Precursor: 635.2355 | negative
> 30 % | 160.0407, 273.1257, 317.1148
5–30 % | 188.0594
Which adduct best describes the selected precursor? [2M-H]-. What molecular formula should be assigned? C16H18N2O5. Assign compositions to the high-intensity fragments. 317.1148 C16H17N2O5-, 273.1257 C15H17N2O3-, 188.0594 C10H8N2O2-, 160.0407 C9H6NO2-. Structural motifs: carboxylic acid, amide, imide, benzene ring. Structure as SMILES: C1(=O)c2ccc(C(=O)NC(CC(C)C)C(=O)O)cc2C(=O)N1C. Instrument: Bruker timsTOF Pro 2. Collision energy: 20/40/60 eV combined. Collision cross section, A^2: 250.5.
